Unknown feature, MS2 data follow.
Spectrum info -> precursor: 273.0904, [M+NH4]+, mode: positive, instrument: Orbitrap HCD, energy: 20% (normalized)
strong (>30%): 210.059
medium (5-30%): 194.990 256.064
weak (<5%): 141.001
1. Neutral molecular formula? C11H13NO4S
2. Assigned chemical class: Organic acids and derivatives > Carboxylic acids and derivatives
3. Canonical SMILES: O=C(O)C1CCCN1S(=O)(=O)c1ccccc1
